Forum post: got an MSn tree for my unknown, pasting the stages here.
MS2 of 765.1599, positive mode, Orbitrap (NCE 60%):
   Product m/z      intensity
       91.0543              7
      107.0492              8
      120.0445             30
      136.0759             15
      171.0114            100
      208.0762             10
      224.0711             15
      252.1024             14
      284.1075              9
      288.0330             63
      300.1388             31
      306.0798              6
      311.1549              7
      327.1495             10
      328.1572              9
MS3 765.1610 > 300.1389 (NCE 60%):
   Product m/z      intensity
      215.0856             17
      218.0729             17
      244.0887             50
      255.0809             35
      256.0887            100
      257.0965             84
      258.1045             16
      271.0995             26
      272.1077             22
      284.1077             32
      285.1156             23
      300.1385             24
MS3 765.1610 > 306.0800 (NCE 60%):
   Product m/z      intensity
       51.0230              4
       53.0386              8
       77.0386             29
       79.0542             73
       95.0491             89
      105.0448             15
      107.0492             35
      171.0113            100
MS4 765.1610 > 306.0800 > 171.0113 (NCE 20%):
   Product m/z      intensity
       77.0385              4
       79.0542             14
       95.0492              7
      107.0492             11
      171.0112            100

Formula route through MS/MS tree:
C37H37N2O10S3+ -(C22H21NO6S2)-> C15H16NO4S+ -(C8H9NO)-> C7H7O3S+
Question: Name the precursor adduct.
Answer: [M]+
Question: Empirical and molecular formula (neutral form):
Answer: C37H37N2O10S3+
Question: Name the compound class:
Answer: Benzenoids > Benzene and substituted derivatives > Phenylmethylamines
Question: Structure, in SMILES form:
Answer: CCN(Cc1cccc(S(=O)(=O)O)c1)c1ccc(C(=C2C=CC(=[N+](CC)Cc3cccc(S(=O)(=O)O)c3)C=C2)c2ccc(O)cc2S(=O)(=O)O)cc1
